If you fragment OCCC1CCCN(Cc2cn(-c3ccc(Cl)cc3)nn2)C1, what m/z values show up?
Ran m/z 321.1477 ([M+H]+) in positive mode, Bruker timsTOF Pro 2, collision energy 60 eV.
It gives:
m/z 193.054 / 12; 164.027 / 48; 162.011 / 7; 142.123 / 67 <C8H16NO+>; 138.011 / 10; 131.074 / 7; 130.065 / 24; 129.058 / 93; 128.050 / 100; 124.113 / 19 <C8H14N+>; 111.000 / 36 <C6H4Cl+>; 102.046 / 48; 102.035 / 7; 101.039 / 72; 95.086 / 11 <C7H11+>; 81.070 / 17 <C6H9+>; 79.054 / 9 <C6H7+>; 77.039 / 17 <C6H5+>; 75.024 / 23 <C6H3+>; 74.016 / 7 <C6H2+>.
CCS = 179.9
